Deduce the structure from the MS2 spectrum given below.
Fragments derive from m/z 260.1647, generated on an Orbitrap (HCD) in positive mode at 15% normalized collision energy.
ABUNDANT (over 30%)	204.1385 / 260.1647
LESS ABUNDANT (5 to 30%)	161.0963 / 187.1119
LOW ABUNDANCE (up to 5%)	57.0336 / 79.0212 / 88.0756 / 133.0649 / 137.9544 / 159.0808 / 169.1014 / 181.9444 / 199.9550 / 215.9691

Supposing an [M+H]+ ion, M works out to 260.1647 - 1.0073 = 259.1574 Da.
5 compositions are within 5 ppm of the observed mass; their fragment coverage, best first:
C16H21NO2 +0.8 ppm, 94%
C6H19F2N7O2 +2.3 ppm, 6%
C13H22FNO3 -3.7 ppm, 2%
C11H22ClN5 +4.1 ppm, 2%
C6H19F2N7O2 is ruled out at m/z 204.1385, a fragment that C16H21NO2 explains as C13H18NO+.
Chosen: C16H21NO2. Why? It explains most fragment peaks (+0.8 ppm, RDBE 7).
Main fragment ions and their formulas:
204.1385 C13H18NO+, loss of C3H4O
187.1119 C13H15O+, loss of C3H7NO
161.0963 C11H13O+, loss of C5H9NO
Fragments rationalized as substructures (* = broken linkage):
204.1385 *NCCC1CCc2ccc3c(c21)CCO3
187.1119 *CCC1CCc2ccc3c(c21)CCO3
161.0963 *C1CCc2ccc3c(c21)CCO3
What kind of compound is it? Benzenoids / Indanes
Hit: Ramelteon, C16H21NO2, CCC(=O)NCCC1CCc2ccc3c(c21)CCO3
